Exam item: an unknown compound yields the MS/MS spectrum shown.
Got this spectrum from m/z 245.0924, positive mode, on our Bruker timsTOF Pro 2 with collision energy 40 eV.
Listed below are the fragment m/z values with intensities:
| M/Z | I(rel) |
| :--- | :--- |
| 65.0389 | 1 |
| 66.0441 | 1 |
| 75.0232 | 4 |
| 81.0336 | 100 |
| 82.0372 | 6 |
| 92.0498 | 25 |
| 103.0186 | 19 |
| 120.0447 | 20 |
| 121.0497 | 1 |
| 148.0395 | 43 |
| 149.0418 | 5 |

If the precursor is [M+H]+, then M = 245.0924 - 1.0073 = 244.0851 Da.
With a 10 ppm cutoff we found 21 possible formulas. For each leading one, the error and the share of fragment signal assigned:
C13H12N2O3 +1.4 ppm, 94%
C8H13ClN6O +4.9 ppm, 86%
C7H13N6O2P +5.6 ppm, 95%
C11H9FN6 -8.8 ppm, 75%
Fragment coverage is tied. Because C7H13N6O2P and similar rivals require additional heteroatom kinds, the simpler C13H12N2O3 is chosen (+1.4 ppm; RDBE 9).
Subformula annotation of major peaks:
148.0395 C8H6NO2+, loss of C5H7NO
120.0447 C7H6NO+, loss of C6H7NO2
103.0186 C7H3O+, loss of C6H10N2O2
92.0498 C6H6N+, loss of C7H7NO3
81.0336 C5H5O+, loss of C8H8N2O2
Result: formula C13H12N2O3, SMILES NC(=O)c1cccc(C(=O)NCc2ccoc2)c1
